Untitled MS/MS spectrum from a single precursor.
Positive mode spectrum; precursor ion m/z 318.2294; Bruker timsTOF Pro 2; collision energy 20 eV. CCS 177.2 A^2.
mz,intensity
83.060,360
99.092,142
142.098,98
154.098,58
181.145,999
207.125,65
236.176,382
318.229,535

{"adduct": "[M+H]+", "formula": "C17H27N5O", "groups": "tertiary amine, urea, piperazine, imidazole", "smiles": "CN1CCN(C(=O)NCCC2=CCCC2)CC1c1nccn1C"}
